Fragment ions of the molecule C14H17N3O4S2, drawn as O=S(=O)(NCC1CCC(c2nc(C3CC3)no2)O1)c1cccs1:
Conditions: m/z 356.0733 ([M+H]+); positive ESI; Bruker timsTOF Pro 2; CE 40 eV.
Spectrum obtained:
82.065	5	C5H8N+
83.049	6	C5H7O+
98.990	13
99.068	2	C5H9NO+
130.962	3	C4H3OS2+
138.038	3
146.957	100	C4H3O2S2+
163.984	6	C4H6NO2S2+
175.984	2	C5H6NO2S2+
189.999	2	C6H8NO2S2+
201.999	7	C7H8NO2S2+
